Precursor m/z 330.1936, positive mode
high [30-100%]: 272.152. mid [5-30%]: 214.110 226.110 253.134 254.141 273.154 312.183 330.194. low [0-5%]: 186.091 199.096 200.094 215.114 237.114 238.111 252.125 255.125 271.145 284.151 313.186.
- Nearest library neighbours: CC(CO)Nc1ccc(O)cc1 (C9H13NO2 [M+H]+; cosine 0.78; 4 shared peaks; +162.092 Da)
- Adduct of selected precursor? [M+H]+
- Candidate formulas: C17H23N5O2 (+3.5 ppm), C13H29ClFN3O3 (-5.5 ppm), C12H21F2N9 (-7.5 ppm), C10H28FN7S2 (+9.6 ppm); 24 CHNOPSFCl formulas within 10 ppm
- What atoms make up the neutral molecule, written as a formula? C17H23N5O2
- What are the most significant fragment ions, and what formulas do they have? 312.183 C17H22N5O+; 272.152 C14H18N5O+; 214.110 C11H12N5+
- Output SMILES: CC(CO)Nc1ccc(-c2cnc(N3CCCC(O)C3)nc2)cn1
- Instrument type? Bruker timsTOF Pro 2
- Energy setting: 40 eV
